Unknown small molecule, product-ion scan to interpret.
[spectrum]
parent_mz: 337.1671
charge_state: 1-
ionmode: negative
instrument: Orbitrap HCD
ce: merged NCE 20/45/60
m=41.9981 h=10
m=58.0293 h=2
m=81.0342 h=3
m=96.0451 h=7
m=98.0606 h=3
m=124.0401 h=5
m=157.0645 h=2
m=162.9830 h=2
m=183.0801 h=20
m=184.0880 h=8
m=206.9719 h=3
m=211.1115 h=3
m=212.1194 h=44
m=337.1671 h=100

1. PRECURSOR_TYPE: [M-H]-
2. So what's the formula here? C19H22N4O2
3. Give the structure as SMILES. O=C1CCCC(C(=O)Nc2ccc(-c3ncc4n3CCCC4)cc2)N1
